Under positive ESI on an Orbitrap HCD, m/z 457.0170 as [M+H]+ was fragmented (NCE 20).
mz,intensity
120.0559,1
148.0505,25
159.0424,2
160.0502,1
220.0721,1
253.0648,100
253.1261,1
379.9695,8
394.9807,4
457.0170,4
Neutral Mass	456.0095
Formula	C16H14FIN4O3
Class	Organoheterocyclic compounds > Imidazopyridines
Smiles	O=C(NOCCO)c1ccc2cncn2c1Nc1ccc(I)cc1F
